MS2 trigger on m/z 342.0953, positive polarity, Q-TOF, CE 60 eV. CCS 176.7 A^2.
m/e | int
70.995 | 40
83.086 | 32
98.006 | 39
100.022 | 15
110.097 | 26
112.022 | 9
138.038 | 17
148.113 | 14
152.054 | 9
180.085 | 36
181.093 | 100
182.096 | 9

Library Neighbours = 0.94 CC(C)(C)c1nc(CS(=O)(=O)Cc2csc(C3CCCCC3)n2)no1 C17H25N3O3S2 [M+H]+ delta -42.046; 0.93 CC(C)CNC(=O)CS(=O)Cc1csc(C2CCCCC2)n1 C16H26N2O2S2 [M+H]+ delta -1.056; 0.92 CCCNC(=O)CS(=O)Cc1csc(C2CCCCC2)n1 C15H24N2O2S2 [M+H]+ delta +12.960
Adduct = [M+H]+
Candidate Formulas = C14H17ClFN5S (+0.9 ppm), C14H16F5NOS (+2.2 ppm), C17H10F3N5 (-2.4 ppm), C14H19N3O3S2 (+3.6 ppm); 81 CHNOPSFCl formulas within 10 ppm
Formula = C14H19N3O3S2
Smiles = Cc1nc(CS(=O)(=O)Cc2csc(C3CCCCC3)n2)no1
